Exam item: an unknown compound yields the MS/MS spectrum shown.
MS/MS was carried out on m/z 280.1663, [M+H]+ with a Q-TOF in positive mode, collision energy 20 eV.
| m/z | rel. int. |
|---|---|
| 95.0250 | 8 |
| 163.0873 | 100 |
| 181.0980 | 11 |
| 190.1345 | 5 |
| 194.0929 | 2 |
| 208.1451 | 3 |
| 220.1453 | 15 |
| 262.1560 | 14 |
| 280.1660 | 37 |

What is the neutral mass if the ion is [M+H]+? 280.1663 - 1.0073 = 279.1590 Da.
Within 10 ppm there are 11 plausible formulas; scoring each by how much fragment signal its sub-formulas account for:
C14H21N3O3 +2.6 ppm, 100%
C12H26NO4P -3.3 ppm, 100%
C13H26ClNO3 -3.9 ppm, 100%
C8H22N7O2P +6.3 ppm, 95%
Coverage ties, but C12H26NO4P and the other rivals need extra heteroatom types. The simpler C14H21N3O3 is right (+2.6 ppm; RDBE 6).
Given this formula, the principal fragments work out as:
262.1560 C14H20N3O2+, loss of water (H2O)
220.1453 C12H18N3O+, loss of acetic acid (C2H4O2)
208.1451 C11H18N3O+, loss of C3H4O2
190.1345 C11H16N3+, loss of C3H6O3
163.0873 C9H11N2O+, loss of C5H11NO2
95.0250 C4H3N2O+, loss of C10H19NO2
Structural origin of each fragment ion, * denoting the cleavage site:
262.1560 *C(=O)CCN(CC)C(=O)c1ccn(C2CCCC2)n1
220.1453 *CN(CC)C(=O)c1ccn(C2CCCC2)n1
208.1451 *N(CC)C(=O)c1ccn(C2CCCC2)n1
163.0873 *C(=O)c1ccn(C2CCCC2)n1
We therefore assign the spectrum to CCN(CCC(=O)O)C(=O)c1ccn(C2CCCC2)n1, a compound of formula C14H21N3O3.
